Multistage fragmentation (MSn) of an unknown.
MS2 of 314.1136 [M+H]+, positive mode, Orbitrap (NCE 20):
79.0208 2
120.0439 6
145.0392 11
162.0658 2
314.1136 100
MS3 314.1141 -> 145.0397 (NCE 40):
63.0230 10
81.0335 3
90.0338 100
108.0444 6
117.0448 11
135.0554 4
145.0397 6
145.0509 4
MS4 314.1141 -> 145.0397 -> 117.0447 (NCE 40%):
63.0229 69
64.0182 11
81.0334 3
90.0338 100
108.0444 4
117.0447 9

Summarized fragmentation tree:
C16H16N3O4+ -(C8H11NO3)-> C8H5N2O+ -(CO)-> C7H5N2+
What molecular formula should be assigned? C16H15N3O4. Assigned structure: c1(N=C(N)N)ccc(C(=O)Oc2ccc(CC(=O)O)cc2)cc1.
